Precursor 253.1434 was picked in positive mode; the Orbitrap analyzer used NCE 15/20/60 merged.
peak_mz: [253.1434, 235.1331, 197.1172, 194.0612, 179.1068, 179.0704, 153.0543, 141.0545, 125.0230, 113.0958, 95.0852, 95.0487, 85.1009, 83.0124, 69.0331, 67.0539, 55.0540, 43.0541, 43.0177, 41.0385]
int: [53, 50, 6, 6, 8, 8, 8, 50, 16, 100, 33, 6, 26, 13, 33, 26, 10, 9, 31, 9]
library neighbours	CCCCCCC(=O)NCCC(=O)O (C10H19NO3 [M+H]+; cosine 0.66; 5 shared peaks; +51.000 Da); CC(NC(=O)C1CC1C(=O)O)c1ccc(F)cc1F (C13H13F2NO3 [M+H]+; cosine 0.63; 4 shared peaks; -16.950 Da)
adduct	[M+H-H2O]+
candidate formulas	C14H22O5 (-0.1 ppm), C12H24F2O2S (+0.7 ppm), C15H23FOS (+4.9 ppm); 10 CHNOPSFCl formulas within 5 ppm
formula	C14H22O5
fragments	235.1331 C14H19O3+; 141.0545 C7H9O3+; 113.0958 C7H13O+; 95.0852 C7H11+; 85.1009 C6H13+; 69.0331 C4H5O+; 67.0539 C5H7+; 43.0177 C2H3O+
smiles	Cc1c(O)cc(CC(O)C(C)C(O)C(C)C)oc1=O
